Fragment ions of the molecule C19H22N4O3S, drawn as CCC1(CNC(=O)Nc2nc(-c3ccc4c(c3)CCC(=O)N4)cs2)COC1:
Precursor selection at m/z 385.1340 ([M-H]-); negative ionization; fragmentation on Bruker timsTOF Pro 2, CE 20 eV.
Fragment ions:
strong (>30%): 244.055 385.134
medium (5-30%): 217.045 341.143
weak (<5%): 256.054
Collision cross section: 205.5
